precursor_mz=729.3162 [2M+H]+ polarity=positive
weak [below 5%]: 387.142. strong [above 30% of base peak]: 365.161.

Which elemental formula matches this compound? C20H20N4O3. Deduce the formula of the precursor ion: C40H41N8O6+. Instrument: Bruker timsTOF Pro 2. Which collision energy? 20 eV. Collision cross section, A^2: 276.6.
